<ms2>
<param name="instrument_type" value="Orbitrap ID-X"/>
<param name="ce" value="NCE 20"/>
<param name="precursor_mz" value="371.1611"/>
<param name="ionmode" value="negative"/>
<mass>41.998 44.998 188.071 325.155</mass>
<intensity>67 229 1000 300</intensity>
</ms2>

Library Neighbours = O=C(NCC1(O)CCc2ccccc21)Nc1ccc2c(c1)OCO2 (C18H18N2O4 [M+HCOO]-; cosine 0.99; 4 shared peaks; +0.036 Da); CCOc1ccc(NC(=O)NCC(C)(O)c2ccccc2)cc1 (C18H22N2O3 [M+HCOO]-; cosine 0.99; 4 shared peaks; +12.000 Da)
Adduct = [M+HCOO]-
Formula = C19H22N2O3
Fragments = 325.155 C19H21N2O3-, 188.071 C11H10NO2-, 41.998 CNO-
Smiles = CCOc1ccc(NC(=O)NCC2(O)Cc3ccccc3C2)cc1
